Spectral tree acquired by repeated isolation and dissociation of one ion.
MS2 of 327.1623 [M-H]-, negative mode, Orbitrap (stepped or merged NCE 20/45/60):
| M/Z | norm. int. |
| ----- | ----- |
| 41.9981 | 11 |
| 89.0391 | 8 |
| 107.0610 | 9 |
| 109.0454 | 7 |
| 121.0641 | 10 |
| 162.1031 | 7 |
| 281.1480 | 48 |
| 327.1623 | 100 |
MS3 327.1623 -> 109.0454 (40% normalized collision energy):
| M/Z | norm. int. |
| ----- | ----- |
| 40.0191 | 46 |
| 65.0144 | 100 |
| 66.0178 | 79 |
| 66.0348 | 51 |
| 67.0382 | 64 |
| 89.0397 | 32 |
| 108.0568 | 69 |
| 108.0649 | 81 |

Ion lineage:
C18H20FN4O- -(C11H14N4O)-> C7H6F-
- Top-ranked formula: C18H21FN4O
- Which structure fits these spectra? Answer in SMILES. Cc1cccc(C(=O)N2CCCC(c3n[nH]c(C4CC4)n3)C2)c1F
- What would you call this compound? 3-(5-cyclopropyl-1H-1,2,4-triazol-3-yl)-1-(2-fluoro-3-methylbenzoyl)piperidine
